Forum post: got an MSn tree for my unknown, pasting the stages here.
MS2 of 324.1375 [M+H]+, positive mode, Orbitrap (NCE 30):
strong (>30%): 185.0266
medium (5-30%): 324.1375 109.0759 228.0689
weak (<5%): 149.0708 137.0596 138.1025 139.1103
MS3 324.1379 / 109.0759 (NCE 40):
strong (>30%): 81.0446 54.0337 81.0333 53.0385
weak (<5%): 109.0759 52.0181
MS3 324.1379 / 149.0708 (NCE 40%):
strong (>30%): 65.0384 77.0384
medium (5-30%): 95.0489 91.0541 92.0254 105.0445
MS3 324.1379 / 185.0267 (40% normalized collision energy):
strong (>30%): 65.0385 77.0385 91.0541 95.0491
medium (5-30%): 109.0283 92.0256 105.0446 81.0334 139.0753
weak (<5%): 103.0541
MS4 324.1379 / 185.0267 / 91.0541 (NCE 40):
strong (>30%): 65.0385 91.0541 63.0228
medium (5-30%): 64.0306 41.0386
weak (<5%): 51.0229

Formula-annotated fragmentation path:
C15H22N3O3S+, minus C9H13NO3S gives C6H9N2+
C15H22N3O3S+, minus C7H13N3 gives C8H9O3S+, minus CH2O3S gives C7H7+
Formula: C15H21N3O3S
Smiles: CCOc1ccc(S(=O)(=O)N(C)Cc2cnn(CC)c2)cc1
